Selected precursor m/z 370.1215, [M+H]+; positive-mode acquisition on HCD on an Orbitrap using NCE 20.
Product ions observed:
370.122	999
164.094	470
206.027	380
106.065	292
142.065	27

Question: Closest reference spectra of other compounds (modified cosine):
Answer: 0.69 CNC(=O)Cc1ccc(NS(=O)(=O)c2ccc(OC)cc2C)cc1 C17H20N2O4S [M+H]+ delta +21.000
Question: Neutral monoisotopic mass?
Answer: 369.1147
Question: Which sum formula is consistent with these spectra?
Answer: C19H19N3O3S
Question: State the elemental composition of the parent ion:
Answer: C19H20N3O3S+
Question: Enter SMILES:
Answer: CNC(=O)Cc1ccc(NS(=O)(=O)c2c(C)ccc3cccnc23)cc1
